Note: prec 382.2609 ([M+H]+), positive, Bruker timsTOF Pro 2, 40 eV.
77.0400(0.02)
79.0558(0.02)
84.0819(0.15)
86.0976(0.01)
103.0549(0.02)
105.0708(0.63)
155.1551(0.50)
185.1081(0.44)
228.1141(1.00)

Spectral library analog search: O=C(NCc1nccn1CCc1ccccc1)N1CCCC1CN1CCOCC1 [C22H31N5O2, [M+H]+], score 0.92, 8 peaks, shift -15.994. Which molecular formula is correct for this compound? C22H31N5O. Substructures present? tertiary amine, urea, benzene ring, pyrrolidine, imidazole. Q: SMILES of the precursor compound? O=C(NCc1nccn1CCc1ccccc1)N1CCC(CN2CCCC2)C1.
